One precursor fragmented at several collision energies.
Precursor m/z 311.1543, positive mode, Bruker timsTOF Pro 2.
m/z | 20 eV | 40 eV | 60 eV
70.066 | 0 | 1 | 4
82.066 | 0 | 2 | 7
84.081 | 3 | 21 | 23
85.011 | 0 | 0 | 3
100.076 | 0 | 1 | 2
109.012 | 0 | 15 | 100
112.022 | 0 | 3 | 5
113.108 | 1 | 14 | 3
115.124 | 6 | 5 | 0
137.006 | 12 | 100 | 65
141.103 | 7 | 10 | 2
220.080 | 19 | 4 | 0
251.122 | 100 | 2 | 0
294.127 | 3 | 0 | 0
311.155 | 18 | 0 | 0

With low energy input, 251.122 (C13H19N2OS+) is the prominent product ion; with high energy input, 109.012 (C6H5S+) is.
adduct	[M+H]+
formula	C14H22N4O2S
smiles	CNC1CCCN(C(=O)CC(NC(N)=O)c2cccs2)C1
name	{3-[3-(methylamino)piperidin-1-yl]-3-oxo-1-(thiophen-2-yl)propyl}urea
